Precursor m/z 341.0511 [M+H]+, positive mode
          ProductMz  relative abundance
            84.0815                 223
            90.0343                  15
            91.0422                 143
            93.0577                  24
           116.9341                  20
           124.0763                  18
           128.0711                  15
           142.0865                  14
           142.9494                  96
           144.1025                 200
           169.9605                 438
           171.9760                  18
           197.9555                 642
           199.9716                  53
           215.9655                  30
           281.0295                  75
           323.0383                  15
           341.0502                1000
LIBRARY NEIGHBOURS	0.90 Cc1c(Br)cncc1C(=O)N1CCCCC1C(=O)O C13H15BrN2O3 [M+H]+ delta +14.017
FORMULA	C14H17BrN2O3
RDBE	7
SMILES	Cc1c(Br)cncc1C(=O)N1CCCCC1CC(=O)O
INSTRUMENT	Bruker timsTOF Pro 2
COLLISION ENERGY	20/40/60 eV combined
